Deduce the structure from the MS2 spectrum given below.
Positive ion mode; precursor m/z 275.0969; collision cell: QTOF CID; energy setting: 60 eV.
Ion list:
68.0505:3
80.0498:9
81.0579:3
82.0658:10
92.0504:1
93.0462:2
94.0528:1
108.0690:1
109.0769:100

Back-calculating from [M+H]+, 275.0969 - 1.0073 yields a neutral mass of 274.0896 Da.
Elemental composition C13H14N4OS (+2.9 ppm, RDBE 9), picked from 32 formulas within 10 ppm.
Here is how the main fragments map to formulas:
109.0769 C6H9N2+, loss of C7H6N2OS
80.0498 C5H6N+, loss of C8H9N3OS
Result: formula C13H14N4OS, SMILES Cc1cn(C)nc1Cn1cnc2c(C)csc2c1=O
